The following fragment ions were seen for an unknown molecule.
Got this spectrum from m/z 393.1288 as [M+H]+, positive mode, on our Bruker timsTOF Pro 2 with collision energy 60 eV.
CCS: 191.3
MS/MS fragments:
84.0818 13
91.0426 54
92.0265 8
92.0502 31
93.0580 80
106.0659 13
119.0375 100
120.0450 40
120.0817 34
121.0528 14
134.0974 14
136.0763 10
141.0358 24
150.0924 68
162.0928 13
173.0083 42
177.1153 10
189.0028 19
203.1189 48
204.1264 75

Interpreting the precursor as [M+H]+ gives M = 393.1288 - 1.0073, i.e. 392.1215 Da.
There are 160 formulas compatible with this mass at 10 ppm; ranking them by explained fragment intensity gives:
C13H21ClN6O6 +1.1 ppm, 100%
C14H16F4N6O3 -1.2 ppm, 100%
C17H15F3N6O2 +1.7 ppm, 100%
C19H21FN2O4S +2.3 ppm, 100%
While C19H21FN2O4S and C13H21ClN6O6 explain an equal share of the peaks, the assignment goes to C19H21FN2O4S (+2.3 ppm, RDBE 10).
Product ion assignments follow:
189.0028 C7H6FO3S+, loss of C12H16N2O
177.1153 C11H15NO+, loss of C8H7FNO3S
173.0083 C7H6FO2S+, loss of C12H16N2O2
84.0818 C5H10N+, loss of C14H12FNO4S; tetrahydropyridinium (piperidine type)
Fragmentation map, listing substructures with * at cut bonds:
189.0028 *S(=O)(=O)c1ccc(OC)cc1F
84.0818 *N1CCCCC1
Here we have 2-fluoro-4-methoxy-N-[3-(piperidine-1-carbonyl)phenyl]benzene-1-sulfonamide, C19H21FN2O4S, whose SMILES is COc1ccc(S(=O)(=O)Nc2cccc(C(=O)N3CCCCC3)c2)c(F)c1.
